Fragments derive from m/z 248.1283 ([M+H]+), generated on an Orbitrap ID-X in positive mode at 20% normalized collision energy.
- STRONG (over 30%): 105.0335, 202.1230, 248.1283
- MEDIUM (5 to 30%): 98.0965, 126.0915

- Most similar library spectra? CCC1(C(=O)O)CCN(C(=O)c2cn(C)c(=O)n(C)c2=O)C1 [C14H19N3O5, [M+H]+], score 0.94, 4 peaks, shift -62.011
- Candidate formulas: C14H17NO3 (+0.7 ppm), C7H17N7OS (-2.0 ppm), C11H18FNO4 (-3.9 ppm), C8H18N5O2P (+4.9 ppm); 6 CHNOPSFCl formulas within 5 ppm
- Which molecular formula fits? C14H17NO3
- Label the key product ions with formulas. 202.1230 C13H16NO+, 126.0915 C7H12NO+, 105.0335 C7H5O+, 98.0965 C6H12N+
- Marker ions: 105.0335 = benzoyl
- Annotation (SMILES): CC1(C(=O)O)CCN(C(=O)c2ccccc2)CC1
